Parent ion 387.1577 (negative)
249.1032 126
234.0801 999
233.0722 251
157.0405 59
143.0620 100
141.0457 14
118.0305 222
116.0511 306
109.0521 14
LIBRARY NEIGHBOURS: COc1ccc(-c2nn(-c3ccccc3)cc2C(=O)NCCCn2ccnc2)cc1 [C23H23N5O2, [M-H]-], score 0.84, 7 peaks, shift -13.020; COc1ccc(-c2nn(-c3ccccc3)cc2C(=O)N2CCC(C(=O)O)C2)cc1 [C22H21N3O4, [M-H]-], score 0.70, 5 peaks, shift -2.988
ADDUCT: [M-H]-
NEUTRAL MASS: 388.1648
FORMULA: C21H20N6O2
PRECURSOR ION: C21H19N6O2-
FRAGMENTS: 249.1032 C16H13N2O-, 233.0722 C15H9N2O-, 143.0620 C9H7N2-
SMILES: COc1ccc(-c2nn(-c3ccccc3)cc2C(=O)N(C)Cc2nnc[nH]2)cc1
INSTRUMENT: Bruker timsTOF Pro 2
COLLISION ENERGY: 60 eV
CCS: 201.8
